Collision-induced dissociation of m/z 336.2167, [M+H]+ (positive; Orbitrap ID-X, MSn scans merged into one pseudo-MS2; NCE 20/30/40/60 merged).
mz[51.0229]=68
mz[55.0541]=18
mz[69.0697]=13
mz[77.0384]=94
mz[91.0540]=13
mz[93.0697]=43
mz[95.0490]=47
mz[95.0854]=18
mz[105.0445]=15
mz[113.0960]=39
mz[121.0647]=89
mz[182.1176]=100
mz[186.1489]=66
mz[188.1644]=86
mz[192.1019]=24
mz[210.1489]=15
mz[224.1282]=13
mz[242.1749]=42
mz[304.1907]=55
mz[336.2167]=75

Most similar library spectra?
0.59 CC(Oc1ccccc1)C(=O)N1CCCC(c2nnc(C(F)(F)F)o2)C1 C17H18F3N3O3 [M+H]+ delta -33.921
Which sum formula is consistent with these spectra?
C19H29NO4
Rings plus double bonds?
6
Structure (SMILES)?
N(CCOC)(CC1(C)CCOCC1)C(=O)C(C)Oc1ccccc1
Identify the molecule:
N-(2-methoxyethyl)-N-[(4-methyloxan-4-yl)methyl]-2-phenoxypropanamide
